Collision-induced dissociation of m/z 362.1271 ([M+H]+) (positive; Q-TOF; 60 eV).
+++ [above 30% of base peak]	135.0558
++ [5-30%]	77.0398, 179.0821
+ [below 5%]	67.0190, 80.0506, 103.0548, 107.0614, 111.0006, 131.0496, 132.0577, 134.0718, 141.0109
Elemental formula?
C18H20ClN3O3
Can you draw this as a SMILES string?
CC1Cc2c(C(=O)N3CC(Oc4ccccc4Cl)C3)n[nH]c2C(C)O1
